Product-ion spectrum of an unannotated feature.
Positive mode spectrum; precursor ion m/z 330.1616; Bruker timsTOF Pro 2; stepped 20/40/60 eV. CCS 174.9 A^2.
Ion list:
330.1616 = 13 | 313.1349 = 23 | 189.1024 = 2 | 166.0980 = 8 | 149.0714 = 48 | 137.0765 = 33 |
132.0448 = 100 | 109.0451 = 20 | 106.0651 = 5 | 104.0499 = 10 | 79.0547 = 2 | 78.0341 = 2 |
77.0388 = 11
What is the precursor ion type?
[M+H]+
Deduce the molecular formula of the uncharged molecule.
C18H20FN3O2
Which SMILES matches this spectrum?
CC(C)(C(=O)NCc1cccc(NC(N)=O)c1)c1ccccc1F
